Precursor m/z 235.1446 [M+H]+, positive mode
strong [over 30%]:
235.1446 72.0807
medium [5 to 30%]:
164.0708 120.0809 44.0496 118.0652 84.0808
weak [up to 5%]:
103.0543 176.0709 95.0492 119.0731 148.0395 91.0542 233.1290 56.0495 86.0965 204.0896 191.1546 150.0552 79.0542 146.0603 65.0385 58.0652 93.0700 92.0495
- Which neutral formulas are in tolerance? C6H18N8S (-0.8 ppm), C13H18N2O2 (+2.1 ppm), C10H19FN2O3 (-2.8 ppm), C11H23O3P (-4.9 ppm)
- Which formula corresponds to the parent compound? C13H18N2O2
- Assign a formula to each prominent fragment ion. 164.0708 C9H10NO2+, 120.0809 C8H10N+, 72.0807 C4H10N+
- Elucidated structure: CCN1CCN(c2ccc(C(=O)O)cc2)CC1
- Name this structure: 4-(4-ETHYLPIPERAZIN-1-YL)BENZOIC ACID
- Which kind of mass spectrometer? Orbitrap ID-X, MSn scans merged into one pseudo-MS2
- Energy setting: stepped or merged NCE 20/40/45/60
